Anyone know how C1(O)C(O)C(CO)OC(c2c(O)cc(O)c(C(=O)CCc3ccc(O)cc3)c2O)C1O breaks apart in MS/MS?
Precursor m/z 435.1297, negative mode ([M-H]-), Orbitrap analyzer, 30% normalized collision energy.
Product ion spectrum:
167.034:92 197.045:26 209.045:58 273.076:91 315.086:999 345.097:265
